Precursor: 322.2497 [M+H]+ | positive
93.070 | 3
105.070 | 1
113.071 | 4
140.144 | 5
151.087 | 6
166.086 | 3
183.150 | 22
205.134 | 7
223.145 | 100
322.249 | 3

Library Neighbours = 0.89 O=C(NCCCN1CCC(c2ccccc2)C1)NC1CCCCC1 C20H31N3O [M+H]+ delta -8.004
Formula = C18H31N3O2
Fragments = 223.145 C12H19N2O2+, 205.134 C12H17N2O+, 183.150 C10H19N2O+
Rdbe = 5
Smiles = CC(CN1CCCCCC1)NC(=O)N1CC2CC3CC2C1C3O
Instrument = Bruker timsTOF Pro 2
Collision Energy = 40 eV
Ccs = 179.8
